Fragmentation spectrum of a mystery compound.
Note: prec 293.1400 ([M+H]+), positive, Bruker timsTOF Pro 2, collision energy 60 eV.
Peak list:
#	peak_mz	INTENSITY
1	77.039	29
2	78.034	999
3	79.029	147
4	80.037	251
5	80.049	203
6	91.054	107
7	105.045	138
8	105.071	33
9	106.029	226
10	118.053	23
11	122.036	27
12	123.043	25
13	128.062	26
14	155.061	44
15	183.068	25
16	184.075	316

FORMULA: C17H16N4O
RDBE: 12
GROUPS: amide, benzene ring, pyridine, pyrazole
SMILES: O=C(Nc1cc(CCc2ccccc2)n[nH]1)c1cccnc1
